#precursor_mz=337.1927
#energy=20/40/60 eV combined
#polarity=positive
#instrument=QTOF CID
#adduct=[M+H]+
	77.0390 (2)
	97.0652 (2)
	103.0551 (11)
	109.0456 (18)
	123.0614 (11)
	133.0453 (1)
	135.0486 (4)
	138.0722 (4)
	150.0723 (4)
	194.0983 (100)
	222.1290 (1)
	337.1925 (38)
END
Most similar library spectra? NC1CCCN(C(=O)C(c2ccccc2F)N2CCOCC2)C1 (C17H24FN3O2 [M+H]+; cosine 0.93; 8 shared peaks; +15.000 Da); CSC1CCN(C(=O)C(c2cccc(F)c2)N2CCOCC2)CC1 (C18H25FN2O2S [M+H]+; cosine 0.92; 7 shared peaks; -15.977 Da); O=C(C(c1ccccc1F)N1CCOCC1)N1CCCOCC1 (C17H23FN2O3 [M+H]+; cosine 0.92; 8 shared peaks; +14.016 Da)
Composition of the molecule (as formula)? C18H25FN2O3
Substructure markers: 109.0456 = fluorobenzyl
Substructure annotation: amide; tertiary amine; benzene ring; morpholine; aryl fluoride
Elucidated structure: O=C(NCCC1CCCO1)C(c1cccc(F)c1)N1CCOCC1
